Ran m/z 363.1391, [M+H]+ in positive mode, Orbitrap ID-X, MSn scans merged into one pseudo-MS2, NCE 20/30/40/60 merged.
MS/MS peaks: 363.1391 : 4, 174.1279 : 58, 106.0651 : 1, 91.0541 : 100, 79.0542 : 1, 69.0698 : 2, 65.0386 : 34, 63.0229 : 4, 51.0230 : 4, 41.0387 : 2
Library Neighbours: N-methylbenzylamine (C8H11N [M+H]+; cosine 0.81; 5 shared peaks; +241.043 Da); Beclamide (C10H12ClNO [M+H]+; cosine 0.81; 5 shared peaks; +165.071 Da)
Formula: C20H24Cl2N2
Fragments: 174.1279 C12H16N+; 91.0541 C7H7+; 65.0386 C5H5+
Smiles: Clc1ccc(CCNC2CCN(Cc3ccccc3)CC2)c(Cl)c1
Name: NAE-IN-M22
